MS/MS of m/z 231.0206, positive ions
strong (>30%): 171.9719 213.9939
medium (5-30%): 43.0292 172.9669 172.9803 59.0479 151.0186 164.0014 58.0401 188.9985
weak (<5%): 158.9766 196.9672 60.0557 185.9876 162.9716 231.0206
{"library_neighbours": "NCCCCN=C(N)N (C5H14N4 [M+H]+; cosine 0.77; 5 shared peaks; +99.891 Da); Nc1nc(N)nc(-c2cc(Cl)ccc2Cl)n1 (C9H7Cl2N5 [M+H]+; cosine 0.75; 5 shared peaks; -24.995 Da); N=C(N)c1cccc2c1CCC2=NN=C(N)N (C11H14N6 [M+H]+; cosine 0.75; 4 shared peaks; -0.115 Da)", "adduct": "[M+H]+", "neutral_mass": "230.0126", "formula": "C8H8Cl2N4", "fragments": "213.9939 C8H6Cl2N3+; 196.9672 C8H3Cl2N2+; 172.9803 C7H5Cl2N+; 171.9719 C7H4Cl2N+; 60.0557 CH6N3+; 59.0479 CH5N3+; 58.0401 CH4N3+; 43.0292 CH3N2+", "neutral_losses": "H3N (ammonia) to 213.9939", "smiles": "NC(N)=NN=Cc1cccc(Cl)c1Cl", "instrument": "Orbitrap ID-X", "collision_energy": "NCE 45%"}
